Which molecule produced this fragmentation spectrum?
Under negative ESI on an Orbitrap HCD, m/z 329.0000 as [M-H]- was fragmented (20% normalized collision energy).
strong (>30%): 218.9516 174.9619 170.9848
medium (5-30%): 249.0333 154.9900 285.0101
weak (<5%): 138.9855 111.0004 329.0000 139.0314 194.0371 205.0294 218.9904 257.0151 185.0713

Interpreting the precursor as [M-H]- gives M = 329.0000 + 1.0073, i.e. 330.0073 Da.
formula_candidates=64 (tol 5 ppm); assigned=C12H11ClN2O5S; error=-1.3 ppm; rdbe=8
Main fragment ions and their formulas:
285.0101 C11H10ClN2O3S-, loss of carbon dioxide (CO2)
249.0333 C11H9N2O3S-, loss of CHClO2
218.9516 C7H4ClO4S-, loss of C5H6N2O
174.9619 C6H4ClO2S-, loss of C6H6N2O3
154.9900 C7H4ClO2-, loss of C5H6N2O3S
138.9855 C6H3O2S-, loss of C6H7ClN2O3
Possible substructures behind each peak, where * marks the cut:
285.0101 *c1ccc(S(=O)(=O)Nc2cnoc2CC)cc1Cl
249.0333 *c1ccc(S(=O)(=O)Nc2cnoc2CC)cc1*
218.9516 *S(=O)(=O)c1ccc(C(=O)O)c(Cl)c1
174.9619 *c1ccc(S(*)(=O)=O)cc1Cl
Here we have 2-chloro-4-[(5-ethyl-1,2-oxazol-4-yl)sulfamoyl]benzoic acid, C12H11ClN2O5S, whose SMILES is N(c1cnoc1CC)S(=O)(=O)c1ccc(C(=O)O)c(Cl)c1.
